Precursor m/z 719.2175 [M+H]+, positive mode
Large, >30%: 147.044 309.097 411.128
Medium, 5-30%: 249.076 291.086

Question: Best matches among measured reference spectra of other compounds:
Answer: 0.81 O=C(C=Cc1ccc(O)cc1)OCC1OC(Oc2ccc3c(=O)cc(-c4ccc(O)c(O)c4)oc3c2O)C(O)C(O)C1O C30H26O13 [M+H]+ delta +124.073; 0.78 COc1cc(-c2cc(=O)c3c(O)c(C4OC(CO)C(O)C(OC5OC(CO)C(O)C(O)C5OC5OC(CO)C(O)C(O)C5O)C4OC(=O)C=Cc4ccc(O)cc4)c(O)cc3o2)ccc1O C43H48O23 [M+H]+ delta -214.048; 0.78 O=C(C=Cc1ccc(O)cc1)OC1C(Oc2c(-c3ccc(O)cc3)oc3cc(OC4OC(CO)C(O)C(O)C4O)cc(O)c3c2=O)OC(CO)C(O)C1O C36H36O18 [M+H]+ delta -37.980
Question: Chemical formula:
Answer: C34H38O17
Question: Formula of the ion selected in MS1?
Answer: C34H39O17+
Question: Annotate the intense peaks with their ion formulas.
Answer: 411.128 C19H23O10+, 309.097 C15H17O7+, 291.086 C15H15O6+, 249.076 C13H13O5+, 147.044 C9H7O2+
Question: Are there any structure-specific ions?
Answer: 147.044 = coumaroyl acylium
Question: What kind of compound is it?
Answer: Organooxygen compounds
Question: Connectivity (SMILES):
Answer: COc1cc(-c2c(C)cc(OC3OC(CO)C(O)C(O)C3O)cc2OC2OC(CO)C(O)C(O)C2OC(=O)C=Cc2ccc(O)cc2)oc(=O)c1
Question: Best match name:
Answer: Aloenin B
Question: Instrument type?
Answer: Orbitrap ID-X
Question: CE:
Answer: 15% (normalized)
